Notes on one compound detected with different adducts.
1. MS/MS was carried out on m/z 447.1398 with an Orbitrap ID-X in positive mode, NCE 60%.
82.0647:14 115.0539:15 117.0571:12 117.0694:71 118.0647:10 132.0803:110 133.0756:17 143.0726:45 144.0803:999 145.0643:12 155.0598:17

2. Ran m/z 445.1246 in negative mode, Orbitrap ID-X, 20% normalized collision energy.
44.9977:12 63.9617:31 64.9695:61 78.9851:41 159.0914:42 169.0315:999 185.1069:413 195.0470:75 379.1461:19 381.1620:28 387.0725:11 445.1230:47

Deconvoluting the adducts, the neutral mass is 446.1325 from 447.1398 as [M+H]+; 446.1319 from 445.1246 as [M-H]-.
Which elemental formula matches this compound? C22H26N2O4S2. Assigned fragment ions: from the [M+H]+ precursor, 144.0803 C10H10N+, 143.0726 C10H9N+, 132.0803 C9H10N+. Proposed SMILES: CCc1ccc(S(=O)(=O)C2CS(=O)(=O)CC2NCCc2c[nH]c3ccccc23)cc1.
